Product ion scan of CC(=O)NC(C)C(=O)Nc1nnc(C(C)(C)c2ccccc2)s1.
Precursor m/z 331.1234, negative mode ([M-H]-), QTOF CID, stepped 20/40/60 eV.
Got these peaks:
strong (>30%): 218.076 [C11H12N3S-] 331.123 [C16H19N4O2S-]
medium (5-30%): 112.052 154.062 289.113 [C14H17N4OS-]
weak (<5%): 72.987
